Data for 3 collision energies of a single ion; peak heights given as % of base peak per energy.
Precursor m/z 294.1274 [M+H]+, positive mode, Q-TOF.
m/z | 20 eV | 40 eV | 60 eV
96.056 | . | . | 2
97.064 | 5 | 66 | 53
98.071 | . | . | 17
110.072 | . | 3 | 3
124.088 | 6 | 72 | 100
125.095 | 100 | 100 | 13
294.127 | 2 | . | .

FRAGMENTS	124.088 C6H10N3+, 98.071 C4H8N3+
FORMULA	C14H19N3O2S
SMILES	CCn1c(C)nnc1CS(=O)c1ccc(COC)cc1
